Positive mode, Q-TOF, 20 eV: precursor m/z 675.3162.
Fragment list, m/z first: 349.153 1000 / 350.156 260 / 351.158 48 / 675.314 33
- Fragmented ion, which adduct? [2M+Na]+
- MONOISOTOPIC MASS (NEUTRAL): 326.1630
- Elemental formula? C19H22N2O3
